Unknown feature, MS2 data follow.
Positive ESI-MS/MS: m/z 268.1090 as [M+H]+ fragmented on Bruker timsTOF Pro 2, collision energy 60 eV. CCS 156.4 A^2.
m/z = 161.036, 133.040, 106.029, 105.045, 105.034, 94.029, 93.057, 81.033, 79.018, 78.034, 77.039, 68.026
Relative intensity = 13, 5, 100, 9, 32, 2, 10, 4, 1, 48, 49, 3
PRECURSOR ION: C15H14N3O2+
FRAGMENTS: 161.036 C8H5N2O2+; 105.045 C6H5N2+; 105.034 C7H5O+; 93.057 C6H7N+; 77.039 C6H5+
FORMULA: C15H13N3O2
SMILES: CN(C(=O)c1cc(-c2ccco2)[nH]n1)c1ccccc1
